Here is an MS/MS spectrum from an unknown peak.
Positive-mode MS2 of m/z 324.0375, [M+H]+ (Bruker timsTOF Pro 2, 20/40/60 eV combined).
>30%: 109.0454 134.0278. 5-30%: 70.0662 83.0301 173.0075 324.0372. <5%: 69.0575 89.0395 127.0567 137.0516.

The [M+H]+ assignment implies a neutral mass of 324.0375 - 1.0073 = 323.0302 Da.
A 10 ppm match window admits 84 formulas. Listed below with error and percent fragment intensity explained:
C9H8F3N5O3S +0.7 ppm, 100%
C6H13Cl2F2N7S +1.2 ppm, 100%
C11H14FNO5S2 +1.5 ppm, 100%
C12H10FN5OS2 -2.7 ppm, 100%
Fragments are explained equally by C11H14FNO5S2 and C9H8F3N5O3S; identified formula C11H14FNO5S2 (+1.5 ppm, RDBE 5).
Key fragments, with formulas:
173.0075 C7H6FO2S+, loss of C4H9NO3S
134.0278 C4H8NO2S+, loss of C7H7FO3S
109.0454 C7H6F+, loss of C4H9NO5S2; fluorobenzyl
70.0662 C4H8N+, loss of C7H7FO5S2
Likely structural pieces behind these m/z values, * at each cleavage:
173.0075 *S(=O)(=O)c1cc(C)cc(F)c1
134.0278 *NC1CS(=O)(=O)CC1*
109.0454 *c1cc(C)cc(F)c1
Result: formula C11H14FNO5S2, SMILES c1(F)cc(C)cc(S(=O)(=O)NC2CS(=O)(=O)CC2O)c1
